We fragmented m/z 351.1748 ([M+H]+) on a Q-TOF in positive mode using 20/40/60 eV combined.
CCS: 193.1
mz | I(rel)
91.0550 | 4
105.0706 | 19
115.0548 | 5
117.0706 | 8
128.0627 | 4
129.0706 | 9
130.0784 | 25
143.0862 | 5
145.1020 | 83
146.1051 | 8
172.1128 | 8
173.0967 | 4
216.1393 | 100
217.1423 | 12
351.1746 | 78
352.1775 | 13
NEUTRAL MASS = 350.1664
PRECURSOR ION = C18H27N2O3S+
FRAGMENTS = 216.1393 C14H18NO+; 172.1128 C12H14N+; 145.1020 C11H13+; 130.0784 C10H10+; 129.0706 C10H9+; 117.0706 C9H9+; 115.0548 C9H7+; 105.0706 C8H9+
FORMULA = C18H26N2O3S
RDBE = 7
GROUPS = amide, tertiary amine, benzene ring
SMILES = Cc1cc(C)cc(C2(C(=O)NCCN3CCS(=O)(=O)CC3)CC2)c1
NAME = 1-(3,5-dimethylphenyl)-N-[2-(1,1-dioxo-1lambda6-thiomorpholin-4-yl)ethyl]cyclopropane-1-carboxamide
